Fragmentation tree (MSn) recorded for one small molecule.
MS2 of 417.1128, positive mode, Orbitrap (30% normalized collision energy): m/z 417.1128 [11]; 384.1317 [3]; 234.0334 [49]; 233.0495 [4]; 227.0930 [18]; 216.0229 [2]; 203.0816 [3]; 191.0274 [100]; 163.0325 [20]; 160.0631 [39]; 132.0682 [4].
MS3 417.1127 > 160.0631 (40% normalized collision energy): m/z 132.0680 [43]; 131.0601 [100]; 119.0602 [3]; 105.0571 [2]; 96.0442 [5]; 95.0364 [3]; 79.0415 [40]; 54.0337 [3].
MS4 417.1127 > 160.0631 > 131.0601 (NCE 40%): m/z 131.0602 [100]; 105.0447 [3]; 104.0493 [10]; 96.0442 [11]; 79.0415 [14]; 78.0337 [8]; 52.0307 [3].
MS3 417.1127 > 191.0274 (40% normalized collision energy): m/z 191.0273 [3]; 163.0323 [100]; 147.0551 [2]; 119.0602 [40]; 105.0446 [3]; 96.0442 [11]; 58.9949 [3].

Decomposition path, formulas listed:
C21H17N6O2S+ -(C12H9N4OS)-> C9H8N2O+ -(CHO)-> C8H7N2+
C21H17N6O2S+ -(C12H10N4O)-> C9H7N2OS+
{"adduct": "[M+H]+", "formula": "C21H16N6O2S", "smiles": "Cc1ccc(-c2cc3c(=O)[nH]nc(SCc4cc(=O)n5ccccc5n4)n3n2)cc1"}
